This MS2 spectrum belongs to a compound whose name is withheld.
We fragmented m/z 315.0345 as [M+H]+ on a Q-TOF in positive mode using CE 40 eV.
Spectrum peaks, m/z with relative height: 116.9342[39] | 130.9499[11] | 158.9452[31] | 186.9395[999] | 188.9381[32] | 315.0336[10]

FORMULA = C12H15BrN2O3
SMILES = Cc1oc(Br)cc1C(=O)N1CCOC2CNCC21
